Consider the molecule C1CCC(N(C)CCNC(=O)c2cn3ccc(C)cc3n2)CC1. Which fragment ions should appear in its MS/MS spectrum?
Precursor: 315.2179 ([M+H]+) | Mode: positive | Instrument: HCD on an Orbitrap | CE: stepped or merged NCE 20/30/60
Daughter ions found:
58.0649 54 C3H8N+
126.0909 21 C7H12NO+
158.0709 322 C9H8N3+
159.0549 64 C9H7N2O+
202.0973 999 C11H12N3O+
215.1291 59 C12H15N4+
315.2175 864 C18H27N4O+
